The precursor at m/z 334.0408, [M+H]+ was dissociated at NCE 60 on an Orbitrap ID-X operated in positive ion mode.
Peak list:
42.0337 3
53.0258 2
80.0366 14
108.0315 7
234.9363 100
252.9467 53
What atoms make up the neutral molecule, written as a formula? C11H16IN3O
Elucidated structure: CC1CCCCN1C(=O)c1nn(C)cc1I
Compound: (4-iodo-1-methyl-1H-pyrazol-3-yl)(2-methylpiperidin-1-yl)methanone
